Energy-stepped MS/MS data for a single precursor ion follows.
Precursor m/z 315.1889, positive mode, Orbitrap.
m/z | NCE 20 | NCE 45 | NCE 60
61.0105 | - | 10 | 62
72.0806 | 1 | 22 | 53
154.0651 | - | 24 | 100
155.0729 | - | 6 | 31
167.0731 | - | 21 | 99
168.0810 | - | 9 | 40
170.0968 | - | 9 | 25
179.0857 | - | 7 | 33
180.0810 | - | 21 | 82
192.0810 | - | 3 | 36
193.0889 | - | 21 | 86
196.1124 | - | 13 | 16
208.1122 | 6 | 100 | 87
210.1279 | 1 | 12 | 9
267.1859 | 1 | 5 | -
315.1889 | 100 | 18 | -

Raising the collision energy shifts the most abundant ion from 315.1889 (C19H27N2S+) to 154.0651 (C11H8N+).
Adduct	[M+H]+
Fragments	210.1279 C15H16N+; 208.1122 C15H14N+; 196.1124 C14H14N+; 193.0889 C14H11N+; 192.0810 C14H10N+; 180.0810 C13H10N+; 179.0857 C14H11+; 170.0968 C12H12N+
Formula	C19H26N2S
Name	pergolide
Smiles	CCCN1CC(CSC)CC2c3cccc4[nH]cc(c34)CC21
